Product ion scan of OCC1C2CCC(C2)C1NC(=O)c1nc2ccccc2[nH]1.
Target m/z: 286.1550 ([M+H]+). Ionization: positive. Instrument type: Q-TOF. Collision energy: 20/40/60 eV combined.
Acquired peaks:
286.1557 → 100 C16H20N3O2+,
268.1453 → 17 C16H18N3O+,
163.0625 → 8,
162.0670 → 69 C8H8N3O+,
145.0404 → 50 C8H5N2O+,
124.1128 → 24 C8H14N+,
119.0610 → 18 C7H7N2+,
117.0452 → 10 C7H5N2+,
107.0861 → 18 C8H11+,
81.0702 → 9 C6H9+,
79.0546 → 38 C6H7+,
77.0390 → 12 C6H5+
CCS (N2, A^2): 169.1
